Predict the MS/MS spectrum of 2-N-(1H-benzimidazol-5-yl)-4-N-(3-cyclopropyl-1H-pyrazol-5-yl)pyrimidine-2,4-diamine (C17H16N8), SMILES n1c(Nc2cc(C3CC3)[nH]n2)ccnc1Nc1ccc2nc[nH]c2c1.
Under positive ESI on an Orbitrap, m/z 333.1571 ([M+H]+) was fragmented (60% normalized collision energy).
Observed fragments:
175.0979[1.00]; 148.0869[0.36]; 158.0713[0.26]; 210.0776[0.25] C11H8N5+; 159.0665[0.24]; 134.0712[0.18] C7H8N3+; 79.0541[0.14]; 227.1041[0.14] C11H11N6+; 124.0869[0.13] C6H10N3+; 132.0556[0.12] C7H6N3+; 149.0822[0.09]; 185.0822[0.09] C10H9N4+; 95.0490[0.09]; 265.1199[0.08]; 183.0667[0.06] C10H7N4+; 80.0494[0.06]
